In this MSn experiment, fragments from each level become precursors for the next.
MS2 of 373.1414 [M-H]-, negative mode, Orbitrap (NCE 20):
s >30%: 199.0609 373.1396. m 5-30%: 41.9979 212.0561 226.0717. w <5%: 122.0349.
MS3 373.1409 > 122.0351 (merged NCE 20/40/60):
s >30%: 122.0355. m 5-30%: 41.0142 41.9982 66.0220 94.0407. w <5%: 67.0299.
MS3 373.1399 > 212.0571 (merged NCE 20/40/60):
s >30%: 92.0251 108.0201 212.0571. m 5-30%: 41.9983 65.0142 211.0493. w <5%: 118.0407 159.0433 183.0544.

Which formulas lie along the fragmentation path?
C20H17N6O2- -(C15H13N3O)-> C5H4N3O-
C20H17N6O2- -(C10H11NO)-> C10H6N5O-
formula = C20H18N6O2
smiles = Cc1ccc(C)c(NC(=O)Cn2cnc(-c3noc(-c4ccncc4)n3)c2)c1
